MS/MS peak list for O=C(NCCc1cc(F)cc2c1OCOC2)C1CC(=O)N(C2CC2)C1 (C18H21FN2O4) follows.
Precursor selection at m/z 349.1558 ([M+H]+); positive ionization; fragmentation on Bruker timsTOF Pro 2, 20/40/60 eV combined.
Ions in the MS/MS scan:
[Mz 70.0654 | int 0.120 | ion C4H8N+ / Mz 103.0545 | int 0.107 | ion C8H7+ / Mz 123.0606 | int 0.242 | ion C8H8F+ / Mz 135.0606 | int 0.079 | ion C9H8F+ / Mz 151.0558 | int 0.421 | ion C9H8FO+ / Mz 171.0812 | int 0.096 / Mz 191.0875 | int 0.517 | ion C12H12FO+ / Mz 208.1141 | int 0.056 | ion C12H15FNO+ / Mz 272.1086 | int 0.096 | ion C16H15FNO2+ / Mz 290.1195 | int 0.236 | ion C16H17FNO3+ / Mz 319.1461 | int 1.000 | ion C17H20FN2O3+ / Mz 349.1555 | int 0.097 | ion C18H22FN2O4+]
